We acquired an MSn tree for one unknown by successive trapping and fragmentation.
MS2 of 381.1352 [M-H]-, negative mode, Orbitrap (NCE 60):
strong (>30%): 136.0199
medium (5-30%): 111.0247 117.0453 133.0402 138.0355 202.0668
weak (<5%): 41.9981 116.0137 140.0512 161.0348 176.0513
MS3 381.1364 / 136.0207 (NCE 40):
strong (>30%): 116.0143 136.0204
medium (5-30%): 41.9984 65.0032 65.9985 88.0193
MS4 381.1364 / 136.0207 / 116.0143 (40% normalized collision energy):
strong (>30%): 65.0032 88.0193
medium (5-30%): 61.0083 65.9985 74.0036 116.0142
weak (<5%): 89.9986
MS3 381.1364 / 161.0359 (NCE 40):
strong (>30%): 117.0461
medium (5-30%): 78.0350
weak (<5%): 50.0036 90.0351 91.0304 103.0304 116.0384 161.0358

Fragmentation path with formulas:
C20H18FN4O3-, minus C13H15N3O2 gives C7H3FNO-, minus FH gives C7H2NO-
C20H18FN4O3-, minus C12H13FN2O gives C8H5N2O2-
FORMULA: C20H19FN4O3
SMILES: O=C(NCC(=O)N1CCC(c2noc3cc(F)ccc23)CC1)c1cccnc1
